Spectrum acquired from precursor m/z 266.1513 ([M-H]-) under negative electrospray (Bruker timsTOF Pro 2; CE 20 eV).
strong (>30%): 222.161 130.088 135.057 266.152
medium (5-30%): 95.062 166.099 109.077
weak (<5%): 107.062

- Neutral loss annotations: CO2 (carbon dioxide) to 222.161
- Empirical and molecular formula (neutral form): C13H21N3O3
- Please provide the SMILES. Cc1cc(C)n(CC(=O)N(CC(=O)O)CC(C)C)n1
